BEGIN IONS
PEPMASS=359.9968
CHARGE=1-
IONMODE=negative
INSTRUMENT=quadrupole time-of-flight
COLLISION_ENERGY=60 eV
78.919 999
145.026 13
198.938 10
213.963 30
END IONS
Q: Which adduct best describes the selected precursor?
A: [M-H]-
Q: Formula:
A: C13H11BrF3N3O
Q: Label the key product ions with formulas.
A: 78.919 Br-
Q: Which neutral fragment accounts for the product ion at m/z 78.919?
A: C13H10F3N3O
Q: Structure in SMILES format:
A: CCc1n[nH]c(NC(=O)c2cccc(C(F)(F)F)c2)c1Br
